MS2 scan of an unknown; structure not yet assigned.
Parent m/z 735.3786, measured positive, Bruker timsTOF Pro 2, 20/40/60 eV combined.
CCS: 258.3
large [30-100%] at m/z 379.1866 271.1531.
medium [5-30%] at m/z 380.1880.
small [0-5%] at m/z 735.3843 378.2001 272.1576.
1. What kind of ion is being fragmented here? [2M+Na]+
2. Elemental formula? C18H24N6O2
3. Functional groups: amide, piperazine, pyrazole
4. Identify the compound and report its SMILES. Cc1cn[nH]c1C(=O)N1CCN(C(=O)c2[nH]ncc2C)C2CCCCC21
